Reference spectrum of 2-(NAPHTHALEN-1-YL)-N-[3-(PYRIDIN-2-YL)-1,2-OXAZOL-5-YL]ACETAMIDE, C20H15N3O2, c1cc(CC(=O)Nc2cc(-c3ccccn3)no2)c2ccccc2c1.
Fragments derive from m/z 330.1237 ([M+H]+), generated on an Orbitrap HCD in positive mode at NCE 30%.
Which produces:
{330.125, 27%}  {186.091, 3%}  {163.050, 4%}  {162.066, 100%}  {145.039, 54%}  {141.070, 25%}  {135.055, 2%}  {121.039, 28%}  {120.055, 5%}  {119.060, 22%}
{107.060, 3%}  {96.044, 36%}  {78.034, 2%}
